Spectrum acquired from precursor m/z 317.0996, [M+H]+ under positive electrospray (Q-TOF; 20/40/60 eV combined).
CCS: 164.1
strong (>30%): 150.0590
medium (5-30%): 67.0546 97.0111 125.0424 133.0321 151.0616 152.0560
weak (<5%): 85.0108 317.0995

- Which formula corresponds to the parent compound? C13H20N2O3S2
- Structural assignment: s1cccc1C(C)CNC(=O)NCC1CCCS1(=O)=O
